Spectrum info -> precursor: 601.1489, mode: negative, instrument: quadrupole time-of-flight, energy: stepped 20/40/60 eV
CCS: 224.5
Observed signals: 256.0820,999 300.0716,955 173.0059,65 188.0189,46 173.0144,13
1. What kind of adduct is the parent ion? [2M-H]-
2. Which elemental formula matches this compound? C13H16FNO4S
3. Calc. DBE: 6
4. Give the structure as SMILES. Cc1cc(F)cc(S(=O)(=O)N2CCCC(C(=O)O)C2)c1
5. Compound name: (3R)-1-(3-fluoro-5-methylbenzenesulfonyl)piperidine-3-carboxylic acid
